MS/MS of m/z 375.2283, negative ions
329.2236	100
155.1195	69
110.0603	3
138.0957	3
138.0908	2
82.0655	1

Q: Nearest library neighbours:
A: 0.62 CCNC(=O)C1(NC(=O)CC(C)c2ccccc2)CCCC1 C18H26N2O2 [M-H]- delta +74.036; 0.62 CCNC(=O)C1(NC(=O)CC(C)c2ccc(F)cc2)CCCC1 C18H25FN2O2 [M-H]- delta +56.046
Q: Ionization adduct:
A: [M+HCOO]-
Q: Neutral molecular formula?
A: C20H30N2O2
Q: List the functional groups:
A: amide, benzene ring
Q: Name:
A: N-ethyl-1-[3-(4-ethylphenyl)butanamido]cyclopentane-1-carboxamide
Q: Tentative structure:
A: CCNC(=O)C1(NC(=O)CC(C)c2ccc(CC)cc2)CCCC1
Q: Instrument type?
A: Bruker timsTOF Pro 2
Q: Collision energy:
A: stepped 20/40/60 eV
Q: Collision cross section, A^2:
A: 195.6
